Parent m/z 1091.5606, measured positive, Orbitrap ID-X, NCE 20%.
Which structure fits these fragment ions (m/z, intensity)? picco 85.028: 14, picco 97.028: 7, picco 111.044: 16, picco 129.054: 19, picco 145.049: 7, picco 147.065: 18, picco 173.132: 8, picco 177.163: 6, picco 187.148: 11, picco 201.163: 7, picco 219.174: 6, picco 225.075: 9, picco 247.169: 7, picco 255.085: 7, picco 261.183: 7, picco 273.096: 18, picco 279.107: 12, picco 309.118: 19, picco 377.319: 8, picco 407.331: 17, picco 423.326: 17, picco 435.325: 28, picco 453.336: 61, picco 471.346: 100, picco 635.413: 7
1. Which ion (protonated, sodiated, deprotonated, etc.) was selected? [M+H]+
2. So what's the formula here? C53H86O23
3. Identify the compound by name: Polygalasaponin F
4. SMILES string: CC1OC(OC2C(OC(=O)C34CCC(C)(C)CC3C3=CCC5C6(C)CC(O)C(OC7OC(CO)C(O)C(O)C7O)C(C)(CO)C6CCC5(C)C3(C)CC4)OC(CO)C(O)C2O)C(O)C(O)C1OC1OCC(O)C(O)C1O
5. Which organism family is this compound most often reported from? Polygalaceae
